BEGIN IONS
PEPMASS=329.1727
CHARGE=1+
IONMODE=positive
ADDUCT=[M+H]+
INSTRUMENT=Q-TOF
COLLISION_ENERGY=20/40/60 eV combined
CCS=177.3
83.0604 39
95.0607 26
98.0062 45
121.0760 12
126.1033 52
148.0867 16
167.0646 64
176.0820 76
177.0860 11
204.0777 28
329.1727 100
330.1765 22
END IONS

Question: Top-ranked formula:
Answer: C16H20N6O2
Question: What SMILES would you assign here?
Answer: Cc1nc2cc(=O)[nH]n2c(C)c1CC(=O)N(C)CCc1c[nH]cn1
